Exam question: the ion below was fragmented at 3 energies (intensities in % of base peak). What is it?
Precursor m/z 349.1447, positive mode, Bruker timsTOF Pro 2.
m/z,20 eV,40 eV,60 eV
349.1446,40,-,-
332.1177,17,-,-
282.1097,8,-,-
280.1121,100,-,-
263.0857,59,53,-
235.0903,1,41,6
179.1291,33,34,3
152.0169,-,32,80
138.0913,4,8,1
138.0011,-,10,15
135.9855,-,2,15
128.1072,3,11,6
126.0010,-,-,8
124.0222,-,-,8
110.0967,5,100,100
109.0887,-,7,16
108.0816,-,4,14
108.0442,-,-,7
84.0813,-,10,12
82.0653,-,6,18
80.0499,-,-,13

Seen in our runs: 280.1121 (C13H18N3O2S+) tops the low-energy scan, 110.0967 (C7H12N+) tops the high-energy scan.
Precursor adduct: [M+H]+. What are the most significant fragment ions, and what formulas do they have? 332.1177 C15H18N5O2S+, 280.1121 C13H18N3O2S+, 263.0857 C13H15N2O2S+, 235.0903 C12H15N2OS+, 179.1291 C9H15N4+, 152.0169 C7H6NOS+, 138.0011 C6H4NOS+, 135.9855 C6H2NOS+. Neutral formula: C15H20N6O2S. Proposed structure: CC(C(=O)Nc1sccc1C(N)=O)N1CCCC1Cn1cncn1.
